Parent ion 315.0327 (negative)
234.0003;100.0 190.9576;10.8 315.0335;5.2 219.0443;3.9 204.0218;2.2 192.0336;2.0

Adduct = [M-H]-
Formula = C11H13ClN4O3S
Precursor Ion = C11H12ClN4O3S-
Fragments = 234.0003 C8H9ClNO3S-; 190.9576 C6H4ClO3S-
Rdbe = 7
Groups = methoxy; sulfonamide; benzene ring; aryl chloride
Smiles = COc1ccc(Cl)cc1S(=O)(=O)N(C)Cc1nnc[nH]1
Instrument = Bruker timsTOF Pro 2
Collision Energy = 20 eV
Ccs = 161.9
